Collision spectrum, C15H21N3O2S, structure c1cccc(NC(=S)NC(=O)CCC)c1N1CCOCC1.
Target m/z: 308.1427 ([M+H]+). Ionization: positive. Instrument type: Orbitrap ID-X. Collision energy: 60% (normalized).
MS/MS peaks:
strong (>30%): 119.0602 [C7H7N2+] 177.0481 [C9H9N2S+]
medium (5-30%): 117.0571 [C8H7N+] 131.0603 [C8H7N2+] 143.0603 [C9H7N2+] 144.0439 [C9H6NO+] 144.0681 [C9H8N2+] 149.0167 [C7H5N2S+] 151.0322 [C7H7N2S+] 188.0944 221.0745 [C11H13N2OS+]
weak (<5%): 45.0334 [C2H5O+] 58.9949 116.0490 [C8H6N+] 123.0912 [C7H11N2+] 124.0752 132.0680 [C8H8N2+] 133.0759 [C8H9N2+] 145.0759 [C9H9N2+] 158.0836 [C10H10N2+]
